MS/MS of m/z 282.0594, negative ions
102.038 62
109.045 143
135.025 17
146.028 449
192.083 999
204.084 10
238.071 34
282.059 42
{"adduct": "[M-H]-", "formula": "C13H14FNO3S", "smiles": "O=C(Cc1ccc(F)cc1)NC1(C(=O)O)CCSC1", "instrument": "Bruker timsTOF Pro 2", "collision_energy": "20 eV", "ccs": "178.0"}
